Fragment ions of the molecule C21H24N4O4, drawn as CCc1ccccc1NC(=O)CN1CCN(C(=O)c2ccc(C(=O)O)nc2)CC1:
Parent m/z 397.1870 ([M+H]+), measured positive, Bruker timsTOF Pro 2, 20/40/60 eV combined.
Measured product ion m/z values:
204.1137; 100 [C11H14N3O+] | 248.1037; 59 [C12H14N3O3+] | 106.0293; 56 [C6H4NO+] | 397.1883; 39 [C21H25N4O4+] | 78.0346; 26 [C5H4N+] | 353.1982; 17 [C20H25N4O2+] | 99.0924; 11 [C5H11N2+] | 149.0714; 9 [C8H9N2O+]
